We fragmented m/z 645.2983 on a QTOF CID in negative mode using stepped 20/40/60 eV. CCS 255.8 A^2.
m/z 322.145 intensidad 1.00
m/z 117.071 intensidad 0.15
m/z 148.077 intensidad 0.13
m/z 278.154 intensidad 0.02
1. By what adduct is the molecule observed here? [2M-H]-
2. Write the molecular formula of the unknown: C20H21NO3
3. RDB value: 11
4. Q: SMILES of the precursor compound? Cc1cccc(C(=O)N2CC(C(=O)O)C(c3ccccc3)C2)c1C
